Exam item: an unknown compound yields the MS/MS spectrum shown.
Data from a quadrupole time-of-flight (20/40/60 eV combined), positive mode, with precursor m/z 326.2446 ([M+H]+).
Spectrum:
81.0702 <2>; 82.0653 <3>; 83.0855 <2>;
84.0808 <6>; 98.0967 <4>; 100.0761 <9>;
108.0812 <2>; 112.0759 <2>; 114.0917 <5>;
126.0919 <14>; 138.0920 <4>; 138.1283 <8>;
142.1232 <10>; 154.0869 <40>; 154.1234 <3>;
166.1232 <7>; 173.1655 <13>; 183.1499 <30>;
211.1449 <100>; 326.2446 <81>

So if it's [M+H]+, the molecule itself is 326.2446 - 1.0073 = 325.2373 Da.
With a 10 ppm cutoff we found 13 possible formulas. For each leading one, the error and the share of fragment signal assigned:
C10H31N9OS +0.3 ppm, 18%
C17H31N3O3 +2.4 ppm, 99%
C11H32N7O2P +5.6 ppm, 18%
C10H28FN9O2 +7.1 ppm, 55%
C22H31NO -10.0 ppm, 31%
Selected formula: C17H31N3O3 (error +2.4 ppm, RDBE 4).
Which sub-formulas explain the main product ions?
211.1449 C11H19N2O2+, loss of C6H13NO
183.1499 C10H19N2O+, loss of C7H13NO2
173.1655 C9H21N2O+, loss of C8H11NO2
154.0869 C8H12NO2+, loss of C9H20N2O
126.0919 C7H12NO+, loss of C10H20N2O2
The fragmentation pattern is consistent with C1(=O)NCCCCC1CC(=O)N(C)CCN1CCOC(C)(C)C1, formula C17H31N3O3.
Similar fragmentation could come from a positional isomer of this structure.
